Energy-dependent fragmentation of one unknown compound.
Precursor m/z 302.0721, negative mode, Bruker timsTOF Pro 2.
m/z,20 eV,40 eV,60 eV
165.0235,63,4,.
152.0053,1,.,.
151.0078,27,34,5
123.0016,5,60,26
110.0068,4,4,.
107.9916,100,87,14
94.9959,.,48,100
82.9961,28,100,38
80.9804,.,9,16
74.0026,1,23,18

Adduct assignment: [M-H]-
What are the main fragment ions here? 165.0235 C6H5N4S-, 151.0078 C5H3N4S-, 82.9961 C4H3S-, 80.9804 C4HS-, 74.0026 C5N-
Give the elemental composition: C13H13N5O2S
Candidate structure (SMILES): CC(NC(=O)Cn1nnc(-c2cccs2)n1)c1ccco1
